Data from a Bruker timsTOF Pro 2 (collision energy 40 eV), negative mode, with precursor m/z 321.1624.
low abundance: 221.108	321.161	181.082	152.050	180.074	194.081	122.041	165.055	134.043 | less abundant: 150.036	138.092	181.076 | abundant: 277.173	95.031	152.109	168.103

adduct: [M-H]-
candidate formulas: C18H27O3P (-0.3 ppm), C19H27ClO2 (-0.9 ppm), C17H23FN2O3 (+1.3 ppm), C17H26N2O2S (-5.7 ppm); 28 CHNOPSFCl formulas within 10 ppm
formula: C17H23FN2O3
precursor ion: C17H22FN2O3-
groups: carboxylic acid; amide; tertiary amine; benzene ring; piperidine; aryl fluoride
smiles: O=C(O)CCC1CCCCN1CC(=O)NCc1ccc(F)cc1
